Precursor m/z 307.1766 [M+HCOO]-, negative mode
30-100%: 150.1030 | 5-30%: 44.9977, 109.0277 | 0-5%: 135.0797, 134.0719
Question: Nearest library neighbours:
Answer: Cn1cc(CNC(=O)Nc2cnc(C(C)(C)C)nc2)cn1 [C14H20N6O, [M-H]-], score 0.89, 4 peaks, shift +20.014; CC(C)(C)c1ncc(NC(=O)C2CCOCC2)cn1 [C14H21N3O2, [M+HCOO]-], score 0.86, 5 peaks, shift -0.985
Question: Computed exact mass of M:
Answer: 262.1794
Question: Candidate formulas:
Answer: C13H26O5 (+1.4 ppm), C14H30S2 (-1.9 ppm), C14H22N4O (-3.7 ppm); 4 CHNOPSFCl formulas within 5 ppm
Question: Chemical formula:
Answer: C14H22N4O
Question: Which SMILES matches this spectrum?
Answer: c1(NC(=O)NC2CC(C)C2)cnc(C(C)(C)C)nc1
Question: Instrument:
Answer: Orbitrap ID-X
Question: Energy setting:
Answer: 60% (normalized)
